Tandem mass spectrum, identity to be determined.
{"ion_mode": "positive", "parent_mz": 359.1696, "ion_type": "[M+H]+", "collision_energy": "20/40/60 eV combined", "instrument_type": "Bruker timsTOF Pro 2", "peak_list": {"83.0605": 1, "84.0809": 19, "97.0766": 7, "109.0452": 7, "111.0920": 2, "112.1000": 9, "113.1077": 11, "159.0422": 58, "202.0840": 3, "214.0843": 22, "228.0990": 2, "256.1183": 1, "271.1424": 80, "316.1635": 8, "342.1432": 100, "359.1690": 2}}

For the [M+H]+ case the neutral comes to 359.1696 - 1.0073 = 358.1623 Da.
Elemental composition C16H21F3N4O2 (+1.9 ppm, RDBE 7), picked from 70 formulas within 10 ppm.
Fragments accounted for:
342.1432 C16H19F3N3O2+, loss of ammonia (H3N)
271.1424 C14H18F3N2+, loss of C2H4N2O2
214.0843 C11H11F3N+, loss of C5H11N3O2
159.0422 C8H6F3+, loss of C8H16N4O2
84.0809 C5H10N+, loss of C11H12F3N3O2
Fragment-to-structure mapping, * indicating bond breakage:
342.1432 *C(=O)NC(=O)C(C)N1CCN(Cc2ccc(C(F)(F)F)cc2)CC1
271.1424 *C(C)N1CCN(Cc2ccc(C(F)(F)F)cc2)CC1
159.0422 *Cc1ccc(C(F)(F)F)cc1
Spectrum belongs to [2-(4-{[4-(trifluoromethyl)phenyl]methyl}piperazin-1-yl)propanoyl]urea (C16H21F3N4O2); structure given as CC(C(=O)NC(N)=O)N1CCN(Cc2ccc(C(F)(F)F)cc2)CC1.
